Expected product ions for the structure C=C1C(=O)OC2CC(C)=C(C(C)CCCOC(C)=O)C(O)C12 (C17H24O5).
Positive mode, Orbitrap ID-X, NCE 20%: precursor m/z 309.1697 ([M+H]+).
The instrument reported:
143.0857	0.28 = C11H11+,
175.0757	0.19 = C11H11O2+,
185.1328	1.00 = C14H17+,
189.0913	0.13 = C12H13O2+,
195.1171	0.12 = C15H15+,
203.1433	0.17 = C14H19O+,
213.1279	0.10 = C15H17O+,
231.1384	0.13 = C15H19O2+
